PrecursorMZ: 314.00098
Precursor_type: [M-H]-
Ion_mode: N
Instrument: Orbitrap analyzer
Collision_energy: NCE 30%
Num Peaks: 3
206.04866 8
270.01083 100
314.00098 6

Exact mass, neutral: 315.0081. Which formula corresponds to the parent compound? C11H10ClN3O4S. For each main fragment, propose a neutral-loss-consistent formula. 270.01083 C10H9ClN3O2S-. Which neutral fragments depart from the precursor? CO2 (carbon dioxide) to 270.01083. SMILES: Cn1nccc1S(=O)(=O)Nc1ccc(Cl)cc1C(=O)O.
